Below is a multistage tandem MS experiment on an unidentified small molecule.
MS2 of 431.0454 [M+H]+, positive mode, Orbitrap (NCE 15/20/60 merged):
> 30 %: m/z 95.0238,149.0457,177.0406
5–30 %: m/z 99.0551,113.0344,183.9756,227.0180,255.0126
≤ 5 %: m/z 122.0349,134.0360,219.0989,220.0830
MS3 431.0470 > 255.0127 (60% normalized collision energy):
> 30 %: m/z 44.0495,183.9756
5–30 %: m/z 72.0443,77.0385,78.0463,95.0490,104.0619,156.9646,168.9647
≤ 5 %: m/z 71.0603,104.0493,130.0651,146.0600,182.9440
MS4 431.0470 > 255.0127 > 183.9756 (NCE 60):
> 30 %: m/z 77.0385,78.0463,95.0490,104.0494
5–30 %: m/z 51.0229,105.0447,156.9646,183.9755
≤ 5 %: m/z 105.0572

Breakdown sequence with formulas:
C17H16BrN6O3+ -(C7H4N4O2)-> C10H12BrN2O+ -(C3H5NO)-> C7H7BrN+
Question: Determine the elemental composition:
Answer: C17H15BrN6O3
Question: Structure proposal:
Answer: O=C1NCCN(C(=O)Cn2ncn3nccc3c2=O)C1c1ccccc1Br
